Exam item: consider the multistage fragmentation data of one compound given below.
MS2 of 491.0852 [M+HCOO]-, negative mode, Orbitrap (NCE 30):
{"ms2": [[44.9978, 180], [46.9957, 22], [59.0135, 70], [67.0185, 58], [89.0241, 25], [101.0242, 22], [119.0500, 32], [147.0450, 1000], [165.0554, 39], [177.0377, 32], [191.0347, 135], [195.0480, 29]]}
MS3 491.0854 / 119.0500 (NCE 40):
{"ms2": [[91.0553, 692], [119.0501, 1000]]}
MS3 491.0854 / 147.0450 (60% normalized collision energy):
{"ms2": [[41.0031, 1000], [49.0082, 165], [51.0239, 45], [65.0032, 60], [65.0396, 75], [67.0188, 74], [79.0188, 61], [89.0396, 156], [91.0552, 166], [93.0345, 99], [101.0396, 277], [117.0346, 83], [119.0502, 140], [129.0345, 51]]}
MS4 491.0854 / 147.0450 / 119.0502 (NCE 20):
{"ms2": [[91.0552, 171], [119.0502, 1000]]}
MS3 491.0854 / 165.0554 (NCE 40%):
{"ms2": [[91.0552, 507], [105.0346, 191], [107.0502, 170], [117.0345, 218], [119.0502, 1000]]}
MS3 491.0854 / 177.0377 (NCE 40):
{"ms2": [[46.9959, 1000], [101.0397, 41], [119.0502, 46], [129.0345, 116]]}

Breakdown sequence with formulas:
C19H23O13S-, minus C11H16O12S gives C8H7O-
C19H23O13S-, minus C10H16O11S gives C9H7O2-, minus CO gives C8H7O-
C19H23O13S-, minus C10H14O10S gives C9H9O3-
C19H23O13S-, minus C9H14O12 gives C10H9OS-
Best-fit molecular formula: C18H22O11S. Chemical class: Carbohydrates and carbohydrate conjugates. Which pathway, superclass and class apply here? Terpenoids / Monoterpenoids / Iridoids monoterpenoids. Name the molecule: Paederoside. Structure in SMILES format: OC1C(O)C(CO)OC(OC2OC=C3C(=O)OC4C=C(COC(=O)SC)C2C34)C1O. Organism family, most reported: Rubiaceae.
